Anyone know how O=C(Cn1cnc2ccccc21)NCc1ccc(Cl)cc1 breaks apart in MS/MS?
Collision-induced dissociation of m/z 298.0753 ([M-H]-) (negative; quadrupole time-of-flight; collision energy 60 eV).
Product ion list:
mz,intensity,formula
77.0391,3,C6H5-
102.0353,20,C7H4N-
115.0290,2,C7H3N2-
117.0461,100,C7H5N2-
129.0444,5,C8H5N2-
130.0538,6,C8H6N2-
131.0598,11,C8H7N2-
131.0639,5,
